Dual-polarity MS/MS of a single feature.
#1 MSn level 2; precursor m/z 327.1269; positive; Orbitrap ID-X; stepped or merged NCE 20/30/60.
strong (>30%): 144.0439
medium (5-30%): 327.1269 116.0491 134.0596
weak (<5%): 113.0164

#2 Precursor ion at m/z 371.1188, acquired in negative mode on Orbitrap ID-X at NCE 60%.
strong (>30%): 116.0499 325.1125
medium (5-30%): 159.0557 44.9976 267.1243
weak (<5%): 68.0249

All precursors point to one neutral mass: 326.1196 from 327.1269 as [M+H]+, 326.1206 from 371.1188 as [M+HCOO]-.
1. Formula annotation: C17H18N4OS
2. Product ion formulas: from the [M+H]+ precursor, 144.0439 C9H6NO+, 116.0491 C8H6N+
3. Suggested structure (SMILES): [nH]1ccc2ccc(C(=O)NC3CCN(c4nccs4)CC3)cc12
